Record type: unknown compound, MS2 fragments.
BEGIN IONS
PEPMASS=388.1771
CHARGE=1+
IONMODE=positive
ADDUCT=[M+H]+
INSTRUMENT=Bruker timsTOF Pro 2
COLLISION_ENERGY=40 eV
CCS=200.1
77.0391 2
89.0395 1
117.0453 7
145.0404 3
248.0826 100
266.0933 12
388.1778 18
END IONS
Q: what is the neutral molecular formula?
C22H21N5O2
Suggested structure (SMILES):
O=C1CC2(CCN(C(=O)c3nc(-c4ccccc4)n(-c4ccccc4)n3)C2)CN1
